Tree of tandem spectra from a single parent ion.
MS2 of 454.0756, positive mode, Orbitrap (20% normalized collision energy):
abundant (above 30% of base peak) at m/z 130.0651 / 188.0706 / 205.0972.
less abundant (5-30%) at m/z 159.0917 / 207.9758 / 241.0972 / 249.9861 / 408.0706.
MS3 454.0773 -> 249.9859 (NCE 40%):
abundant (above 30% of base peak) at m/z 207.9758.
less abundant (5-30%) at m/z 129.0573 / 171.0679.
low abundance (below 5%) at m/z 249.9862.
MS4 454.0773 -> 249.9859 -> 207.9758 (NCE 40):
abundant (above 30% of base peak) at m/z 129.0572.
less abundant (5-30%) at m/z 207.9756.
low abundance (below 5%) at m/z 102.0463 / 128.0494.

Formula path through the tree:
C22H21BrN3O3+ -(C11H12N2O2)-> C11H9BrNO+ -(C2H2O)-> C9H7BrN+
Which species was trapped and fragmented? [M+H]+. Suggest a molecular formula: C22H20BrN3O3. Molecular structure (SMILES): Brc1cccc2c1ccn2CCC(=O)NC(Cc1c[nH]c2ccccc12)C(=O)O.
